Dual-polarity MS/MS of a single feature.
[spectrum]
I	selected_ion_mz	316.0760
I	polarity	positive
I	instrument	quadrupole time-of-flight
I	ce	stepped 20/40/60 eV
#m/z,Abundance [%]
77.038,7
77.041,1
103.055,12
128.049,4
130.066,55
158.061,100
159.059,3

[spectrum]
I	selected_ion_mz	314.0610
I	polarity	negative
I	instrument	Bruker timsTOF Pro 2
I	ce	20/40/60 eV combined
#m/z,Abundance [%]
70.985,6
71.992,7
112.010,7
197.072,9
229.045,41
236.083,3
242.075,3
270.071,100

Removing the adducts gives 315.0687 from 316.0760 as [M+H]+; 315.0683 from 314.0610 as [M-H]-.
Formula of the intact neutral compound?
C15H13N3O3S
Annotate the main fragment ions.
from the [M+H]+ precursor, 158.061 C10H8NO+; 130.066 C9H8N+; 128.049 C9H6N+; 77.038 C6H5+
Library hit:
2-{[(1-methyl-1H-indol-4-yl)formamido]methyl}-1,3-thiazole-4-carboxylic acid
Structure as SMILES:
OC(=O)c1csc(CNC(=O)c2cccc3c2ccn3C)n1
